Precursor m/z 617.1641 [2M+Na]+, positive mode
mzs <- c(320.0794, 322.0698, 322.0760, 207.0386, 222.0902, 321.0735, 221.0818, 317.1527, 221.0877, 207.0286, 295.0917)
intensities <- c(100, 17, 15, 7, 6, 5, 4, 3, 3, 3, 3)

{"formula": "C13H16ClN3O3", "fragments": "221.0818 C10H15ClN2Na+", "smiles": "NC(=O)CC1(O)CCCN(C(=O)c2cncc(Cl)c2)C1", "instrument": "Bruker timsTOF Pro 2", "collision_energy": "stepped 20/40/60 eV"}
